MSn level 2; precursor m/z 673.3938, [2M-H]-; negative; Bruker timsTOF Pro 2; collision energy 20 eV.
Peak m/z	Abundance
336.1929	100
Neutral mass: 337.2002. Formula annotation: C17H27N3O4. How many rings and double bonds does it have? 6.
